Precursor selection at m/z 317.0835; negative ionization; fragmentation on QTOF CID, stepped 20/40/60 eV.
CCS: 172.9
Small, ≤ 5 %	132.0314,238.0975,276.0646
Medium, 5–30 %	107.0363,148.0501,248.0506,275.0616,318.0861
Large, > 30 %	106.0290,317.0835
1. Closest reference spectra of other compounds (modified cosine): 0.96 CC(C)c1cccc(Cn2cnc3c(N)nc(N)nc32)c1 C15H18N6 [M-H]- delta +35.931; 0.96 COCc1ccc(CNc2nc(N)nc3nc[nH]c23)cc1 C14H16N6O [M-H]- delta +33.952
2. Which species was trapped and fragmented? [M-H]-
3. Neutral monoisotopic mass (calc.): 318.0899
4. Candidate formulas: C9H17ClF2N4O4 (+0.4 ppm), C10H15FN6O3S (-0.8 ppm), C13H14N6O2S (+2.8 ppm), C17H18O4S (-5.7 ppm), C7H14ClF3N8O (-7.4 ppm); 75 CHNOPSFCl formulas within 10 ppm
5. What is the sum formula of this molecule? C13H14N6O2S
6. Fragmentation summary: 132.0314 C5H2N5-
7. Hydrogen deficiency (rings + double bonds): 10
8. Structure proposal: c1(N)nc(NCc2ccc(S(C)(=O)=O)cc2)c2[nH]cnc2n1
